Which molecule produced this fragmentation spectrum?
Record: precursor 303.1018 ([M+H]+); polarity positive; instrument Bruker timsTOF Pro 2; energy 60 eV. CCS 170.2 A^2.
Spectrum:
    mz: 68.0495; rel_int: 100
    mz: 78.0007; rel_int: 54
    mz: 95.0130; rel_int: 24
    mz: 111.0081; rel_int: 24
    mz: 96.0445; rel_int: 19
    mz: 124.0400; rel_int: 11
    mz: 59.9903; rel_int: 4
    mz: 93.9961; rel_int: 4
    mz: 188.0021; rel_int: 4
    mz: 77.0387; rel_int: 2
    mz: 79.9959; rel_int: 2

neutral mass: 302.0936
precursor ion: C12H19N2O5S+
fragments: 95.0130 C5H3O2+; 78.0007 CH4NOS+; 68.0495 C4H6N+
formula: C12H18N2O5S
rdbe: 5
groups: amide; sulfonamide; morpholine; furan
smiles: CCC1CN(C(=O)c2ccc(S(=O)(=O)NC)o2)CCO1
